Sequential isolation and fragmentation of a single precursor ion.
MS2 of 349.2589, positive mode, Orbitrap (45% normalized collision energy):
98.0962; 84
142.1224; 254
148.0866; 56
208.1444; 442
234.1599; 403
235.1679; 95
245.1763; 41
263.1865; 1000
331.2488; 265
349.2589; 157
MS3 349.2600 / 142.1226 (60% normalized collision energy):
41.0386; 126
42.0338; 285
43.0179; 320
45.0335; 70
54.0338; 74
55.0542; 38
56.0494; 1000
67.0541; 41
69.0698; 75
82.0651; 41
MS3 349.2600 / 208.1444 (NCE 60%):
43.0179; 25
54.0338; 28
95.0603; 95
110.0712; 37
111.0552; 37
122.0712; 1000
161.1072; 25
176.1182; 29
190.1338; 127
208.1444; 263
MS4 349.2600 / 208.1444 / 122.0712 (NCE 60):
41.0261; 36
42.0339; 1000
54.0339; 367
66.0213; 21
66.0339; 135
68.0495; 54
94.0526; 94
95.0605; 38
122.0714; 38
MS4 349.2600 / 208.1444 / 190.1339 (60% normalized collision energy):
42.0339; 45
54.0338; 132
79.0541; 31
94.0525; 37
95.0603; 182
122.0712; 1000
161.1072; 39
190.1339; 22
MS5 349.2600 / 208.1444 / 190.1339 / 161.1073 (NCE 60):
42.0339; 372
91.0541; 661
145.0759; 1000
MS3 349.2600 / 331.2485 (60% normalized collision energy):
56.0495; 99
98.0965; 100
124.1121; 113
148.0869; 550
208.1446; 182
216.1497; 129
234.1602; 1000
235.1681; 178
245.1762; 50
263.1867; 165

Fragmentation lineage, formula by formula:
C19H33N4O2+, minus C11H17N3O gives C8H16NO+
C19H33N4O2+, minus C8H15NO gives C11H18N3O+, minus C5H10O gives C6H8N3+
C19H33N4O2+, minus C8H15NO gives C11H18N3O+, minus H2O gives C11H16N3+, minus CH3N gives C10H13N2+
C19H33N4O2+, minus H2O gives C19H31N4O+
{"adduct": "[M+H]+", "formula": "C19H32N4O2", "smiles": "Cc1cc(N2CCC(C)(O)CC2)nc(C(C)N2CCC(C)(O)CC2)n1"}
